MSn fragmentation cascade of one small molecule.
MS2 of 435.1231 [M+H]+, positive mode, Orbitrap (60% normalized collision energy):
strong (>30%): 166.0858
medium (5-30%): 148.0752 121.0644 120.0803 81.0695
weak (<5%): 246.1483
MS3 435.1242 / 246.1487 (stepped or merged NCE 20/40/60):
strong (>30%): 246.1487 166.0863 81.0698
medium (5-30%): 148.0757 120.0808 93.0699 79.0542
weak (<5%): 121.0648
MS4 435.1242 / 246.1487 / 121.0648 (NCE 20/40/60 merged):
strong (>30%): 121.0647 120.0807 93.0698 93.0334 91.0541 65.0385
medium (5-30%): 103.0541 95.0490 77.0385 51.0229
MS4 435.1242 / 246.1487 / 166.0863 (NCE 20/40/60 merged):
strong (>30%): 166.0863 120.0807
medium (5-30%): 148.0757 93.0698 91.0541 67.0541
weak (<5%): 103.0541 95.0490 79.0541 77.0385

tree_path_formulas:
C22H25Cl2N2O3+, minus C7H5Cl2NO gives C15H20NO2+, minus C7H11NO gives C8H9O+
C22H25Cl2N2O3+, minus C7H5Cl2NO gives C15H20NO2+, minus C6H8 gives C9H12NO2+
FORMULA: C22H24Cl2N2O3
SMILES: Clc1cc(NC(=O)C2CCC(N3C(=O)C4C5CCC(C5)C4C3=O)CC2)ccc1Cl
NAME: N-(3,4-dichlorophenyl)-4-(1,3-dioxooctahydro-2H-4,7-methanoisoindol-2-yl)cyclohexanecarboxamide
